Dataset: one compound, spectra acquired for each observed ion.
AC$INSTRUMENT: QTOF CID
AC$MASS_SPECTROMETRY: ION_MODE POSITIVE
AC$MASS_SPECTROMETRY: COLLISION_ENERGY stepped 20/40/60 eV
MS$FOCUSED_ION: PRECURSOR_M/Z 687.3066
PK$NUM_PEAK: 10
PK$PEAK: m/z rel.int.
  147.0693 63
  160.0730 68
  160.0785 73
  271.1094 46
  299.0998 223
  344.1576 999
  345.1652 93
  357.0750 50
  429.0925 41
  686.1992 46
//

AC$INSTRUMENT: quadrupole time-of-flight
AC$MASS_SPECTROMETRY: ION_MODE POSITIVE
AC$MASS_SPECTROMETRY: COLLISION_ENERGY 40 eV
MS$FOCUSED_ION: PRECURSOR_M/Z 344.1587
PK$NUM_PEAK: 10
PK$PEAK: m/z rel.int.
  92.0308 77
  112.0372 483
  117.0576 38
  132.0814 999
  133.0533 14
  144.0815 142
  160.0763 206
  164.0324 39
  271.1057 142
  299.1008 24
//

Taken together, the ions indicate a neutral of 343.1497 from 687.3066 as [2M+H]+, 343.1514 from 344.1587 as [M+H]+.
Q: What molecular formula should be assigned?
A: C16H20F3N3O2
Q: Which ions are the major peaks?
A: from the [2M+H]+ precursor, 344.1576 C16H21F3N3O2+, 299.0998 C14H14F3N2O2+
Q: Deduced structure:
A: CN(C)C(=O)Cc1ccccc1NC1CCN(CC(F)(F)F)C1=O
